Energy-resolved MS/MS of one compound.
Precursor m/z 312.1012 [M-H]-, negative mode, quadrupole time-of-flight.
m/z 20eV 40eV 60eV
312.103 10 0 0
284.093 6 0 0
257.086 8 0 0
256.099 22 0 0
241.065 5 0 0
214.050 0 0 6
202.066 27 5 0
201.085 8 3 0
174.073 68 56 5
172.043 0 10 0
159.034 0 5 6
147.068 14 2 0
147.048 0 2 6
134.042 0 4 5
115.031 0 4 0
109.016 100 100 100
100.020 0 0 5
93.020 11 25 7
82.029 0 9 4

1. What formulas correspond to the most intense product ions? 109.016 C3HN4O-; 93.020 C3HN4-
2. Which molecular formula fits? C14H12FN7O
3. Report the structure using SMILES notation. O=C(Nc1nnc[nH]1)c1nnn(-c2ccc(F)cc2)c1C1CC1
